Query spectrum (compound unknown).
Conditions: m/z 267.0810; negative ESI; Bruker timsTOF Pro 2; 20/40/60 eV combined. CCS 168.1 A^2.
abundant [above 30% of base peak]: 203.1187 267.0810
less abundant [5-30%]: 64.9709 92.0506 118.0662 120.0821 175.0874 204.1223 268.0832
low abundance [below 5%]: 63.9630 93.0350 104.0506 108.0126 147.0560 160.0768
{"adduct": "[M-H]-", "neutral_mass": "268.0882", "precursor_ion": "C12H15N2O3S-", "formula": "C12H16N2O3S", "rdbe": "6", "groups": "amide, sulfonamide, benzene ring", "smiles": "CCNS(=O)(=O)c1ccc(C(=O)NC2CC2)cc1"}
